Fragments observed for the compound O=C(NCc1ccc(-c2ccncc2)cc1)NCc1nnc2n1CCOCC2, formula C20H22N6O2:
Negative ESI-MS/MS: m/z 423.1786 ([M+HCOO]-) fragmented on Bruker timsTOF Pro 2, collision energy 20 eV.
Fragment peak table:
1) 377.1742;100
2) 167.0942;63
3) 347.1637;6
4) 226.0989;5
5) 423.1797;4
6) 137.0831;3
CCS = 202.9
